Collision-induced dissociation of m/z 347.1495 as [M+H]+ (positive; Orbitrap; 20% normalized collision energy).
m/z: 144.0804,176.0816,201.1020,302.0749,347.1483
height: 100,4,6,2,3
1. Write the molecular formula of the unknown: C20H18N4O2
2. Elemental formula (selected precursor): C20H19N4O2+
3. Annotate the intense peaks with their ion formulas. 201.1020 C12H13N2O+; 176.0816 C9H10N3O+; 144.0804 C10H10N+
4. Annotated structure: C(=O)(Cc1cn(C)c2ccccc12)NCc1nc(-c2ccccc2)no1
